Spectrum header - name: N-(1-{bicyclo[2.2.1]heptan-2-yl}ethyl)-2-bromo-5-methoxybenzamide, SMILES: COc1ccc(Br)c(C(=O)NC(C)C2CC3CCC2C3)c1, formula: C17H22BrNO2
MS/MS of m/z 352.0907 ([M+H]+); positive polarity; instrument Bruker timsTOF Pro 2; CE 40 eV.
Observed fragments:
{79.055 = 13 (C6H7+); 81.070 = 75 (C6H9+); 108.057 = 60 (C7H8O+); 123.117 = 16 (C9H15+); 171.952 = 56 (C6H5BrO+); 186.976 = 81 (C7H8BrO+); 212.955 = 63 (C8H6BrO2+); 229.982 = 100 (C8H9BrNO2+)}
CCS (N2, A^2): 174.2
